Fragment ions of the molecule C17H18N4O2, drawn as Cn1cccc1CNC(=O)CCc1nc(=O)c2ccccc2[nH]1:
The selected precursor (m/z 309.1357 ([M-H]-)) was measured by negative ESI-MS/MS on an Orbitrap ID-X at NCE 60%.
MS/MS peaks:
  Ion m/z      Int.     label
 171.0554       100 C10H7N2O-
 199.0503        11 C11H7N2O2-
 173.0710        10 C10H9N2O-
 158.0475         3  C9H6N2O-
